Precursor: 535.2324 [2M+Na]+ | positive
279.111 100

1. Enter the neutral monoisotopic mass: 256.1212
2. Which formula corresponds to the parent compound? C15H16N2O2
3. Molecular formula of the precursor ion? C30H32N4NaO4+
4. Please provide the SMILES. O=C(c1cccc2ccc(O)nc12)N1CCCCC1
5. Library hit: 8-(piperidine-1-carbonyl)quinolin-2-ol
6. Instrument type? Bruker timsTOF Pro 2
7. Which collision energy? stepped 20/40/60 eV
8. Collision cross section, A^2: 231.7
